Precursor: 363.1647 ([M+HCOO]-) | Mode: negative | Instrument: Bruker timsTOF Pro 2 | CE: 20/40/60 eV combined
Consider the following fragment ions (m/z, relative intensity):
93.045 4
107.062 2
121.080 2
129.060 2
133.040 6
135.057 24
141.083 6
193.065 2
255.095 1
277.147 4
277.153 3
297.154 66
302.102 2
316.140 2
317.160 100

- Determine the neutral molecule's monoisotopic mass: 318.1667
- Can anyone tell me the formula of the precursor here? C15H22F3N4O3-
- Determine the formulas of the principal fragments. 317.160 C14H20F3N4O-, 277.147 C14H18FN4O-, 141.083 C7H10FN2-, 135.057 C7H7N2O-, 133.040 C7H5N2O-, 93.045 C5H5N2-
- m/z 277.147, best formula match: C14H18FN4O-
- Which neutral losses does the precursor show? CH2O2 (formic acid from the adduct) to 317.160
- Formula: C14H21F3N4O
- Equivalents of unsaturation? 5
- Substructures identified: amide, tertiary amine, piperidine, pyrazole, trifluoromethyl
- Deduced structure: Cn1nccc1CCC(=O)NC1CCCN(CC(F)(F)F)C1
